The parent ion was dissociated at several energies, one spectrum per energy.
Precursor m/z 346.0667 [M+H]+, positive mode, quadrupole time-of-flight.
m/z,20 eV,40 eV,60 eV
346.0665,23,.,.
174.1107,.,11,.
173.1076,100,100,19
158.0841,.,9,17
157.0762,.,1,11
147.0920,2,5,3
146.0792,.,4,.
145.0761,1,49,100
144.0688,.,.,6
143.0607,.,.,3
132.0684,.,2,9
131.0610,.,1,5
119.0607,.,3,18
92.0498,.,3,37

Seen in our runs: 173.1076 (C11H13N2+) tops the low-energy scan, 145.0761 (C9H9N2+) tops the high-energy scan.
- Exercise: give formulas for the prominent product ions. 173.1076 C11H13N2+; 158.0841 C10H10N2+; 157.0762 C10H9N2+; 145.0761 C9H9N2+; 119.0607 C7H7N2+
- Determine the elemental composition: C15H16BrN5
- Give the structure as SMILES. CCn1c(C(C)Nc2ncc(Br)cn2)nc2ccccc21
